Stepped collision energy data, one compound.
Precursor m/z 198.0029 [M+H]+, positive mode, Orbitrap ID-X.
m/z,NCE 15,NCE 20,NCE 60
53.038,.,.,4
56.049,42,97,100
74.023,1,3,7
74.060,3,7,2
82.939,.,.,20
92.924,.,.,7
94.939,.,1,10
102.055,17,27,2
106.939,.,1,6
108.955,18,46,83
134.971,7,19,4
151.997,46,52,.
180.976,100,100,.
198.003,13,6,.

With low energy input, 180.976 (C5H9O2Se+) is the prominent product ion; with high energy input, 56.049 (C3H6N+) is.
{"formula": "C5H11NO2Se", "class": "Carboxylic acids and derivatives / Amino acids, peptides, and analogues", "smiles": "C[Se]CCC(N)C(=O)O", "name": "L-selenomethionine"}
